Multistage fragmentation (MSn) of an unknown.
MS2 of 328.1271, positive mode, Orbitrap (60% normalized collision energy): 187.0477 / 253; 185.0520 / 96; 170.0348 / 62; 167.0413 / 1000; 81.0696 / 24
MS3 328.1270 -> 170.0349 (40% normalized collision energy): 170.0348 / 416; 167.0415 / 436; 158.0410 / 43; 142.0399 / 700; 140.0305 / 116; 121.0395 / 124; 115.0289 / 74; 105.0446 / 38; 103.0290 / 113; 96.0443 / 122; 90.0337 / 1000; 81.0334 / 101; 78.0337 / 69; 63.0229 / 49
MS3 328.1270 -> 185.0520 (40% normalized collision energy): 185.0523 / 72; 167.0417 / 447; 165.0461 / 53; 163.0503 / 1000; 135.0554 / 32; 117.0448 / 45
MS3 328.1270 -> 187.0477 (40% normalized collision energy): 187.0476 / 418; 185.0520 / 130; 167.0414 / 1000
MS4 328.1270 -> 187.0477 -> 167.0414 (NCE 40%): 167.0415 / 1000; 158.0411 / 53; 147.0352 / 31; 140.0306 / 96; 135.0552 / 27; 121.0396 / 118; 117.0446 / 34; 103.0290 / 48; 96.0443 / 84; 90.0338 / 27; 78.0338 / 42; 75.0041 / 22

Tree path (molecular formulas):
C15H17F3N3O2+ -(C6H13F3O)-> C9H4N3O+
C15H17F3N3O2+ -(C7H11NO2)-> C8H6F3N2+ -(FH)-> C8H5F2N2+
Adduct	[M+H]+
Formula	C15H16F3N3O2
Smiles	N(C(=O)c1c(C(F)(F)F)nc2ccccn12)C1CCC(O)CC1
